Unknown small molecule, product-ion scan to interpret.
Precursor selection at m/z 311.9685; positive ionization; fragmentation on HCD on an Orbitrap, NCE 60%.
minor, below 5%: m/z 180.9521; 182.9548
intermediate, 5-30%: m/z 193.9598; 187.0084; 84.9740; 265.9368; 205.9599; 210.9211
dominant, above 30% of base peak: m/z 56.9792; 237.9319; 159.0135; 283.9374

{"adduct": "[M+H]+", "neutral_mass": "310.9616", "precursor_ion": "C12H11BrNO2S+", "fragments": "283.9374 C10H7BrNO2S+; 237.9319 C9H5BrNS+; 187.0084 C10H5NOS+; 159.0135 C9H5NS+", "neutral_losses": "C2H4 (ethylene) to 283.9374, C3H6O2 (C3H6O2 (methyl acetate or propionic acid)) to 237.9319", "formula": "C12H10BrNO2S", "rdbe": "8", "groups": "ester; benzene ring; thiazole; aryl bromide", "smiles": "CCOC(=O)c1csc(-c2ccccc2Br)n1"}
